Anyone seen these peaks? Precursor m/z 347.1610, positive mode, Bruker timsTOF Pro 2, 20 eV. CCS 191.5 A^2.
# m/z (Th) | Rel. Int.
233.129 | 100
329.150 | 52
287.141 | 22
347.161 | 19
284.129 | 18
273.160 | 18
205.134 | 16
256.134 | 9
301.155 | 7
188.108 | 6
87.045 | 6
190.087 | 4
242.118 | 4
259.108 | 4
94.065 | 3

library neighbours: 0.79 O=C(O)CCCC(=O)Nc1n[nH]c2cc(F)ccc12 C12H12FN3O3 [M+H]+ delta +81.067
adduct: [M+H]+
neutral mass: 346.1529
formula: C18H22N2O5
groups: carboxylic acid; amide; imide; benzene ring
smiles: CCC1(c2ccc(NC(=O)C(C)(C)C(=O)O)cc2)CCC(=O)NC1=O
